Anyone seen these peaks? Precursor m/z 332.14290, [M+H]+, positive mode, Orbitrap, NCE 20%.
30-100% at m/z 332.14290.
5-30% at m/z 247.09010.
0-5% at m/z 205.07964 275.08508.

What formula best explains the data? C17H21N3O2S. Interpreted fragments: 247.09010 C13H15N2OS+. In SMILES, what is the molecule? CCc1cccc2sc(N3CCOC(C(=O)NC4CC4)C3)nc12.
